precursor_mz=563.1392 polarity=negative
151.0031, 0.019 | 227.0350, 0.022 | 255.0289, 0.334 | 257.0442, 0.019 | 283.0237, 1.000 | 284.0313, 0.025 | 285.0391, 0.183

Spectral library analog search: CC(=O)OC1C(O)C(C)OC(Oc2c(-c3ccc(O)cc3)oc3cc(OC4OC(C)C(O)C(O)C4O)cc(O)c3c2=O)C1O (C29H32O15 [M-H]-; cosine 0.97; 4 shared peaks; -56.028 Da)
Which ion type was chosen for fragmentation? [M-H]-
Top-ranked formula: C26H28O14
Write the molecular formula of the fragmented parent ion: C26H27O14-
Chemotaxonomic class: Phenylpropanoids and polyketides > Flavonoids > Flavonoid glycosides
What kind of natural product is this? Shikimates and Phenylpropanoids > Flavonoids > Flavonols
Q: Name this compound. Kaenpferol 3-xyloside 7-rhamnoside
Structure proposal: CC1OC(Oc2cc(O)c3c(=O)c(OC4OCC(O)C(O)C4O)c(-c4ccc(O)cc4)oc3c2)C(O)C(O)C1O
Family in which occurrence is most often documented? Fabaceae
Instrument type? Orbitrap ID-X
Energy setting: NCE 60%
